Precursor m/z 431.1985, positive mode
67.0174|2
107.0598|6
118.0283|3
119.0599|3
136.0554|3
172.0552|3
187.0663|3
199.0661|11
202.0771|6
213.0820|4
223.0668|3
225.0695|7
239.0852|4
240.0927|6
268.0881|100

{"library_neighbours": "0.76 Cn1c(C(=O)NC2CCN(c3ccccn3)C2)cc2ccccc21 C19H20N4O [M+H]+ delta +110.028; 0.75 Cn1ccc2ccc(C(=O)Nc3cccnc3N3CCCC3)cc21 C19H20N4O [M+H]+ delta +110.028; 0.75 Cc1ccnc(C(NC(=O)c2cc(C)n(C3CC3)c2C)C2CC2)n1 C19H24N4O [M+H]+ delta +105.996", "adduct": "[M+H]+", "neutral_mass": "430.1917", "formula": "C24H23FN6O", "fragments": "268.0881 C15H11FN3O+, 240.0927 C14H11FN3+, 202.0771 C11H9FN3+", "groups": "amide; benzene ring; pyridine; piperazine; pyrazole; aryl fluoride", "smiles": "Cc1nn(-c2ccc(F)cc2)c(-n2cccc2)c1C(=O)N1CCN(c2ccccn2)CC1", "name": "1-[1-(4-FLUOROPHENYL)-3-METHYL-5-(1H-PYRROL-1-YL)-1H-PYRAZOLE-4-CARBONYL]-4-(PYRIDIN-2-YL)PIPERAZINE", "instrument": "Orbitrap ID-X", "collision_energy": "60% (normalized)"}
